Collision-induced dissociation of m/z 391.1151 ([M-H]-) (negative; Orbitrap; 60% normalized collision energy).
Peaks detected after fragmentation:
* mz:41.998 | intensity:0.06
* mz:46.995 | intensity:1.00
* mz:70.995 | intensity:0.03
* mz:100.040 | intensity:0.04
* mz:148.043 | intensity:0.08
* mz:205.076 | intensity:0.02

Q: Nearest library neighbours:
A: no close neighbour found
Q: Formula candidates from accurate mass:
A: C11H20N8O6S (-0.7 ppm), C19H24N2O3S2 (-1.2 ppm), C12H21FN8O2S2 (+2.8 ppm), C19H27ClF2S2 (+3.3 ppm), C12H22ClN8O3P (-4.4 ppm); 78 CHNOPSFCl formulas within 5 ppm
Q: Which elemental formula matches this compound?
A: C19H24N2O3S2
Q: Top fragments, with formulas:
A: 46.995 CH3S-, 41.998 CNO-
Q: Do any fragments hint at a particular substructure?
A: 41.998 = cyanate
Q: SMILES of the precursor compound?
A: CSCCC(NC(=O)Cc1csc(-c2ccc(C(C)C)cc2)n1)C(=O)O
